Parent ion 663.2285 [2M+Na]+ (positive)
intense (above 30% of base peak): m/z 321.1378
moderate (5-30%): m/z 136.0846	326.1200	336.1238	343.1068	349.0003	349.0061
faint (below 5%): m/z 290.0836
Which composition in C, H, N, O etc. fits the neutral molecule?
C16H20N2O3S
MS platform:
Bruker timsTOF Pro 2
CE:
20 eV
CCS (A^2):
241.8
